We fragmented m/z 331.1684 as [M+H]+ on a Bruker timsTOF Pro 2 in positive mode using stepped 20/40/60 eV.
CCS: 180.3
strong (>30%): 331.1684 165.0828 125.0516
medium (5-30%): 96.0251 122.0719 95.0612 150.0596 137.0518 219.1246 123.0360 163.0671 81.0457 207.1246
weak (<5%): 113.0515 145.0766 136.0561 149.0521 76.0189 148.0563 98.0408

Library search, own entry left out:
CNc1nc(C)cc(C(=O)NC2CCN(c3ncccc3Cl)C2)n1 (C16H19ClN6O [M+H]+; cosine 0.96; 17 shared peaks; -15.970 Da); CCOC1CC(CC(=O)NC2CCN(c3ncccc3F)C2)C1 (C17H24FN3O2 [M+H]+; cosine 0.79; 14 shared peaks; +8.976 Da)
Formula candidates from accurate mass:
C13H28F2N2OS2 (0.0 ppm), C16H19FN6O (+2.1 ppm), C9H27N6O3PS (+2.5 ppm), C15H26F4OS (-8.9 ppm), C14H29Cl2FN2O (-9.0 ppm); 47 CHNOPSFCl formulas within 10 ppm
Which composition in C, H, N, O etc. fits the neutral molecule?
C16H19FN6O
Which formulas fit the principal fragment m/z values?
165.0828 C9H10FN2+; 125.0516 C6H6FN2+; 96.0251 C5H3FN+
SMILES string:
CNc1nc(C)cc(C(=O)NC2CCN(c3ncccc3F)C2)n1
